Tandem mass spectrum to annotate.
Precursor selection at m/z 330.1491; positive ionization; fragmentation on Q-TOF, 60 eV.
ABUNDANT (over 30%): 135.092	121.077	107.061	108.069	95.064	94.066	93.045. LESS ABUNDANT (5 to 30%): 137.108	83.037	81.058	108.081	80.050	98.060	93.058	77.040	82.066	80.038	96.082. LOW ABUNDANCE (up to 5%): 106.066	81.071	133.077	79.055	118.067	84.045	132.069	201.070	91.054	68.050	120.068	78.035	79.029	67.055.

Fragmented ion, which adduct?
[M+H]+
Give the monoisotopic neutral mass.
329.1409
Calculated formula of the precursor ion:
C14H24N3O4S+
Loss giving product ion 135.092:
C6H13NO4S
Write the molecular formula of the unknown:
C14H23N3O4S
Structural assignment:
COC1CN(S(=O)(=O)c2c3c(nn2C)CCCC3)CC1OC
